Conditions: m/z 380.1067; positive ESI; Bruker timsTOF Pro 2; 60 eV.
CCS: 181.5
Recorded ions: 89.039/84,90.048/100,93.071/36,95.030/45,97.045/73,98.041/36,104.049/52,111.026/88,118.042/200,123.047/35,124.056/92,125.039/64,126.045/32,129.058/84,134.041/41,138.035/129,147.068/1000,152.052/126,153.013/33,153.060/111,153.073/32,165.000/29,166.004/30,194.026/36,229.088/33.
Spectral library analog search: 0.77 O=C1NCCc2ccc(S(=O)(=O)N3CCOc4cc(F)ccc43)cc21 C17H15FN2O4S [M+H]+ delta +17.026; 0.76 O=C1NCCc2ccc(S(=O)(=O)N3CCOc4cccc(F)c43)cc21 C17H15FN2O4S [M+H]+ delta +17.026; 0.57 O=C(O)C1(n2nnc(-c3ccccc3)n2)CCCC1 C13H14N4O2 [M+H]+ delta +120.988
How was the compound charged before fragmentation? [M+NH4]+
Chemical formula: C17H15FN2O4S
In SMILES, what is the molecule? N1(S(=O)(=O)c2ccc3c(c2)C(=O)NCC3)CCOc2ccc(F)cc21
Q: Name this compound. 7-[(6-fluoro-3,4-dihydro-2H-1,4-benzoxazin-4-yl)sulfonyl]-1,2,3,4-tetrahydroisoquinolin-1-one
